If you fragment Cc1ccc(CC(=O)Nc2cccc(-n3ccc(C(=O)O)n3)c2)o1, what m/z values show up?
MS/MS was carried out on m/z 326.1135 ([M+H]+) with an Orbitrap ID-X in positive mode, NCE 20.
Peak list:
"mz","intensity (%)","annotation"
"326.1135","92","C17H16N3O4+"
"308.1029","17","C17H14N3O3+"
"266.0919","4","C15H12N3O2+"
"226.0609","10","C12H8N3O2+"
"214.0612","4","C11H8N3O2+"
"95.0487","100","C6H7O+"
